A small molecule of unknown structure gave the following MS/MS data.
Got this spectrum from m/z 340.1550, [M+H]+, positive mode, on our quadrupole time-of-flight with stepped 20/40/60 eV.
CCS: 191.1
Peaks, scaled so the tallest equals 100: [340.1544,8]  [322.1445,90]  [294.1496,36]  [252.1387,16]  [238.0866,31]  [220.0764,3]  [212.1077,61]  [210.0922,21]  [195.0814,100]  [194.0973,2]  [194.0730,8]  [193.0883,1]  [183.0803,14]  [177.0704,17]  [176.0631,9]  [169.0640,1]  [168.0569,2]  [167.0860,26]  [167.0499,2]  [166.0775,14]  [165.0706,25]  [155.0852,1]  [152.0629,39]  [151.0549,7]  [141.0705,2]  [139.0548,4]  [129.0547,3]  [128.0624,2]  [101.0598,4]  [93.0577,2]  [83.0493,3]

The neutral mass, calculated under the [M+H]+ assumption, is 340.1550 - 1.0073 = 339.1477 Da.
The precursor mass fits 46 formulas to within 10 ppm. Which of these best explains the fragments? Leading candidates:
C20H21NO4 +2.0 ppm, 100%
C10H19F2N7O4 +3.1 ppm, 95%
C13H18FN7O3 +6.5 ppm, 94%
Formula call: C20H21NO4 | +2.0 ppm | RDBE 11
Assigned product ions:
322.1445 C20H20NO3+, loss of water (H2O)
294.1496 C19H20NO2+, loss of formic acid (or H2O + CO) (CH2O2)
238.0866 C15H12NO2+, loss of C5H10O2
212.1077 C14H14NO+, loss of C6H8O3
195.0814 C14H11O+, loss of C6H11NO3
167.0860 C13H11+, loss of C7H11NO4
152.0629 C12H8+, loss of C8H14NO4
For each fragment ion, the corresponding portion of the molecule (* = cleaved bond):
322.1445 *C(=O)C(C)(C)CC(=O)Nc1cccc(-c2ccc3c(c2)CCO3)c1
294.1496 *C(C)(C)CC(=O)Nc1cccc(-c2ccc3c(c2)CCO3)c1
238.0866 *C(=O)Nc1cccc(-c2ccc3c(c2)CCO3)c1
212.1077 *Nc1cccc(-c2ccc3c(c2)CCO3)c1
Annotation: CC(C)(CC(=O)Nc1cccc(-c2ccc3c(c2)CCO3)c1)C(=O)O, C20H21NO4
